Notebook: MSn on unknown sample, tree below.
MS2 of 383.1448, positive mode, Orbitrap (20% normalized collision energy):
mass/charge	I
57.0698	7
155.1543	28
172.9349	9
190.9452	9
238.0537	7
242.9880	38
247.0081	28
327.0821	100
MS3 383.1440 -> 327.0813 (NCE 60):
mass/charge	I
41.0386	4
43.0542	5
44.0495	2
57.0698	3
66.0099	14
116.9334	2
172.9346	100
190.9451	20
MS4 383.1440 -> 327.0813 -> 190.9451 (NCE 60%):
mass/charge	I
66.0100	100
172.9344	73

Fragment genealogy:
C17H28BrN4O+ -(C4H8)-> C13H20BrN4O+
1. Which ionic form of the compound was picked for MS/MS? [M+H]+
2. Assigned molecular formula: C17H27BrN4O
3. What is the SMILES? CCC(CC)CN(CCC#N)C(=O)c1nn(C(C)(C)C)cc1Br
